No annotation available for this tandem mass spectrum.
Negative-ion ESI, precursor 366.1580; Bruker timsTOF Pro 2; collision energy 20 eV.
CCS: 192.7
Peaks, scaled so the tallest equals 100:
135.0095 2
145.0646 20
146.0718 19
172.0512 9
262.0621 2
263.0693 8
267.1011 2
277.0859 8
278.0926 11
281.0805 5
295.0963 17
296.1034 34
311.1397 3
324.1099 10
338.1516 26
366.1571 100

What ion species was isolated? [M-H]-
How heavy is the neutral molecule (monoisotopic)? 367.1644
Neutral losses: C3H6 (propene) to 324.1099
What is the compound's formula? C19H21N5O3
Which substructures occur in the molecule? amide; methoxy; benzene ring
What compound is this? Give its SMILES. COc1ccc(C(=O)Nc2cc(-n3cnnn3)ccc2C)c(OC(C)C)c1
